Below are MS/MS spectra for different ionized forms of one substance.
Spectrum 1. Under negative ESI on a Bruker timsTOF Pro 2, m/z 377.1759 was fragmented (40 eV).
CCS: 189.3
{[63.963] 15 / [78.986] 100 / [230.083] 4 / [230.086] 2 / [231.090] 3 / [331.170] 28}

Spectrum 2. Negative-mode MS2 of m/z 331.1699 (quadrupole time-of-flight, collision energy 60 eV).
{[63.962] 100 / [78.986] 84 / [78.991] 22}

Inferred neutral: 332.1777 from 377.1759 as [M+HCOO]-; 332.1772 from 331.1699 as [M-H]-
Formula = C15H28N2O4S
Fragments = from the [M-H]- precursor, 78.986 CH3O2S-; 63.962 O2S-
Smiles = CC(C)NC(=O)CCCC(=O)NC1CCCC(S(C)(=O)=O)C1
